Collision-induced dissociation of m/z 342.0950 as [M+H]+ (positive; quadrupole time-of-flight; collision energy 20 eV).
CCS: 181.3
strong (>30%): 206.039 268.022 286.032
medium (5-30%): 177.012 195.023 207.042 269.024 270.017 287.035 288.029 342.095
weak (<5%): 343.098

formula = C14H19N3O3S2
name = N-[2-(2-methylpropane-2-sulfonyl)ethyl]-3-(thiophen-2-yl)-1H-pyrazole-5-carboxamide
smiles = CC(C)(C)S(=O)(=O)CCNC(=O)c1cc(-c2cccs2)n[nH]1
